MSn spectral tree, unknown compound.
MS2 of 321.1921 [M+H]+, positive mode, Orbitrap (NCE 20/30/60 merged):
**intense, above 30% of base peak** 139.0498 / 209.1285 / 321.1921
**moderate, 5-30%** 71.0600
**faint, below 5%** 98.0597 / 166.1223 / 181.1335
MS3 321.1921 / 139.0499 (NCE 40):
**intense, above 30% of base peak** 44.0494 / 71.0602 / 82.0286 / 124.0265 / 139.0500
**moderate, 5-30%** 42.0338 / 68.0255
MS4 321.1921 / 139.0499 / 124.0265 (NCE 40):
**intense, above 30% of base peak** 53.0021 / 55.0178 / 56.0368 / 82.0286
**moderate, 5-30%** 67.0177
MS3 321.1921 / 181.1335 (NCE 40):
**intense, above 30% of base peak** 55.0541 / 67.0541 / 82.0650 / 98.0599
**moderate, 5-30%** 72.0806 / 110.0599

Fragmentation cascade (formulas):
C16H25N4O3+, minus C10H18N2O gives C6H7N2O2+, minus CH3 gives C5H4N2O2+
C16H25N4O3+, minus C6H8N2O2 gives C10H17N2O+
1. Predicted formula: C16H24N4O3
2. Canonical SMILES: COc1nn(C)cc1C(=O)N1CCC(C(=O)N2CCCC2)CC1
